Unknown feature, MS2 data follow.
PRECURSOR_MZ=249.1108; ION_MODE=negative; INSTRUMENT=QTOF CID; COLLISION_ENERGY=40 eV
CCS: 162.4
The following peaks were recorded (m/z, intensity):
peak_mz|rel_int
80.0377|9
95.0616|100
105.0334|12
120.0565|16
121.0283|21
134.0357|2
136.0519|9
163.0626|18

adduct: [M-H]-
formula: C10H14N6O2
smiles: n1oc(-c2cc(CC)[nH]n2)nc1C(C)NC(N)=O
